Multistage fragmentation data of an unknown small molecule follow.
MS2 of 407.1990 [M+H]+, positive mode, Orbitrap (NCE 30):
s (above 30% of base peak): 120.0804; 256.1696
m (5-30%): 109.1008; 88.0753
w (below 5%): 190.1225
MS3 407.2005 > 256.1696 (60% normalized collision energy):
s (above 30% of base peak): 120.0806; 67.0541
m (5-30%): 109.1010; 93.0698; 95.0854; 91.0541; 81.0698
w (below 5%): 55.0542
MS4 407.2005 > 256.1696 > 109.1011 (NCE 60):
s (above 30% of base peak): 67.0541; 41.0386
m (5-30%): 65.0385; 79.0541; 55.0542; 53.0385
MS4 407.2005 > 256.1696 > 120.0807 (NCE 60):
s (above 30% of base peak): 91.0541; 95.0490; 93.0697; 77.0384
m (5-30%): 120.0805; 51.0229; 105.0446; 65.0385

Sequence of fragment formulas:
C21H31N2O4S+ -(C4H9NO3S)-> C17H22NO+ -(C9H9NO)-> C8H13+
C21H31N2O4S+ -(C4H9NO3S)-> C17H22NO+ -(C9H12O)-> C8H10N+
Formula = C21H30N2O4S
Smiles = O=C(CC1CC2CCC1C2)NCc1ccccc1CS(=O)(=O)N1CCOCC1
